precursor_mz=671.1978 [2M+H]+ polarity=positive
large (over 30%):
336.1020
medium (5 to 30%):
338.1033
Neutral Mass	335.0940
Formula	C15H17N3O4S
Instrument	Bruker timsTOF Pro 2
Collision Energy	20/40/60 eV combined
Ccs	238.2
